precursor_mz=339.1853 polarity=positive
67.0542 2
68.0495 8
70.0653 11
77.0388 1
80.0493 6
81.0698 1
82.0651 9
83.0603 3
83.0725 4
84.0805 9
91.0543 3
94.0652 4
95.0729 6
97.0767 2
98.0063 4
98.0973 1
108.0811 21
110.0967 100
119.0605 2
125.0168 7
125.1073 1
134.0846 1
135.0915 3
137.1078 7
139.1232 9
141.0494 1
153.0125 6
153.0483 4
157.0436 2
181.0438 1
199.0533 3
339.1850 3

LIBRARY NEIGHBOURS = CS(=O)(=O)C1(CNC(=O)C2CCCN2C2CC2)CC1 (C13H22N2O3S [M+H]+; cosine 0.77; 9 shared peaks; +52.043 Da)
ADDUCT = [M+H]+
NEUTRAL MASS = 338.1776
CANDIDATE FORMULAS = C16H26N4O2S (+1.1 ppm), C15H28ClFN2O3 (+2.3 ppm), C14H28FN2O4P (+2.8 ppm), C14H31N2O3PS (-3.8 ppm), C13H28Cl2N6 (+8.2 ppm); 35 CHNOPSFCl formulas within 10 ppm
FORMULA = C16H26N4O2S
FRAGMENTS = 139.1232 C8H15N2+, 125.0168 C5H5N2S+, 110.0967 C7H12N+, 108.0811 C7H10N+, 84.0805 C5H10N+, 82.0651 C5H8N+, 70.0653 C4H8N+, 68.0495 C4H6N+
RDBE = 6
NAME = 3-cyclopropyl-N-(1-cyclopropylpyrrolidin-3-yl)-1-ethyl-N-methyl-1H-pyrazole-4-sulfonamide
SMILES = CCn1cc(S(=O)(=O)N(C)C2CCN(C3CC3)C2)c(C2CC2)n1
INSTRUMENT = Bruker timsTOF Pro 2
COLLISION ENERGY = 40 eV
CCS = 178.9
